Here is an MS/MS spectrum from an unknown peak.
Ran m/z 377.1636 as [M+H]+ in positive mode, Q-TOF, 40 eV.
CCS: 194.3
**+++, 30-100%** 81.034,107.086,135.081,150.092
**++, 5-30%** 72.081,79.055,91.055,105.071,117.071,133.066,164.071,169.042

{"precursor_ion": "C20H26ClN2O3+", "fragments": "150.092 C9H12NO+, 135.081 C9H11O+, 117.071 C9H9+, 107.086 C8H11+, 81.034 C5H5O+", "formula": "C20H25ClN2O3", "smiles": "CC(C)(Oc1ccc(Cl)cc1)C(=O)NCC(c1ccco1)N1CCCC1", "name": "2-(4-chlorophenoxy)-N-[2-(furan-2-yl)-2-(pyrrolidin-1-yl)ethyl]-2-methylpropanamide"}
